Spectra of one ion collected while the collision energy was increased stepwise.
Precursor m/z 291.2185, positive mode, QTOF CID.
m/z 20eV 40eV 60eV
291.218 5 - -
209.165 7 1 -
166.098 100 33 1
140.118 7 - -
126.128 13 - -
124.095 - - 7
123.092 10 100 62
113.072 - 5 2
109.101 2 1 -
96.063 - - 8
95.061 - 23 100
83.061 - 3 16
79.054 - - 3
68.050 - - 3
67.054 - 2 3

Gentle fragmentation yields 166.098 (C8H12N3O+) as the main ion, while stronger fragmentation makes 95.061 (C5H7N2+) the main ion.
1. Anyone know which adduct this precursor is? [M+H]+
2. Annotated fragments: 166.098 C8H12N3O+, 126.128 C8H16N+, 123.092 C7H11N2+, 95.061 C5H7N2+, 83.061 C4H7N2+
3. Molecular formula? C16H26N4O
4. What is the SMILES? Cc1cnn(CCCNC(=O)NCC(C2CC2)C2CC2)c1
5. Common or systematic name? 3-(2,2-dicyclopropylethyl)-1-[3-(4-methyl-1H-pyrazol-1-yl)propyl]urea
